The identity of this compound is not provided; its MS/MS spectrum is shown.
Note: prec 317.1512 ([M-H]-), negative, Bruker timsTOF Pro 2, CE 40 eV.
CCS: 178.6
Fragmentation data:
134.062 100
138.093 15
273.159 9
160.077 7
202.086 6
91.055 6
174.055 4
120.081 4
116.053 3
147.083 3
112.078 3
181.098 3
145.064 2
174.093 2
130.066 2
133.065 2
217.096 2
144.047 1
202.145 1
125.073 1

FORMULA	C17H22N2O4
SMILES	N(C(=O)c1ccccc1C)C1CCN(C(C(=O)O)C(C)C)C1=O
